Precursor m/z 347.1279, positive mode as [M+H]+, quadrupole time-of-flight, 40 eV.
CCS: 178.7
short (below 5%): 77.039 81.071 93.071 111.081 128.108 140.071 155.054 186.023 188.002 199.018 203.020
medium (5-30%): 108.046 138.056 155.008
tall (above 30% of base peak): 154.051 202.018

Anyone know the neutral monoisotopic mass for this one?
346.1199
Formula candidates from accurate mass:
C22H18O4 (+0.3 ppm), C14H22N2O6S (+2.2 ppm), C13H27ClO6S (-3.1 ppm), C9H23ClN6O4S (+4.7 ppm), C14H25ClF2O3S (+7.3 ppm); 88 CHNOPSFCl formulas within 10 ppm
Formula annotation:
C14H22N2O6S
Precursor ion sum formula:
C14H23N2O6S+
What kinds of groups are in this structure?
ester, alcohol, methoxy, sulfonamide
Structure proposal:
COC(=O)c1cc(S(=O)(=O)NCC2(CCO)CCOC2)cn1C
